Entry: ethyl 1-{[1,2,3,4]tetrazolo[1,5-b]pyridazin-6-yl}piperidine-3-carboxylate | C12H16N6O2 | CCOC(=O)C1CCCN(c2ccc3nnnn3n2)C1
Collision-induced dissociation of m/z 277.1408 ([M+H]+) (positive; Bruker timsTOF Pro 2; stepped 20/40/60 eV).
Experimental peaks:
**BIG PEAKS** 166.087, 194.118, 221.129, 277.141 [C12H17N6O2+]
**MID-SIZE PEAKS** 120.082, 147.092, 193.098, 249.110 [C10H13N6O2+]
CCS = 163.6
